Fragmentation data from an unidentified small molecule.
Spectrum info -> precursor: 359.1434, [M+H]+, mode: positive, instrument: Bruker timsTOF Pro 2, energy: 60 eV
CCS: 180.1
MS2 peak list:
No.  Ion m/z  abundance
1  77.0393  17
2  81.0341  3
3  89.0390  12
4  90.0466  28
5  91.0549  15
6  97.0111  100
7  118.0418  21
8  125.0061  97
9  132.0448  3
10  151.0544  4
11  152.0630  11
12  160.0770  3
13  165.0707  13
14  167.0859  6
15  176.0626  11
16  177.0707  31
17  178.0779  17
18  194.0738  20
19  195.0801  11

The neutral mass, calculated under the [M+H]+ assumption, is 359.1434 - 1.0073 = 358.1361 Da.
88 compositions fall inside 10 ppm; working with C19H22N2O3S (+2.8 ppm; RDBE 10).
Interpretation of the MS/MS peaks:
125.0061 C6H5OS+, loss of C13H18N2O2
118.0418 C8H6O+, loss of C11H17N2O2S
97.0111 C5H5S+, loss of C14H18N2O3
90.0466 C7H6+, loss of C12H17N2O3S
77.0393 C6H5+, loss of C13H18N2O3S; phenyl
Fragment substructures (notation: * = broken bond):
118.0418 *Cc1ccccc1C(*)=O
90.0466 *Cc1ccccc1*
77.0393 *c1ccccc1
ID: CC1CN(C(=O)c2ccccc2CS(=O)(=O)c2ccccc2)CCN1  FORMULA: C19H22N2O3S
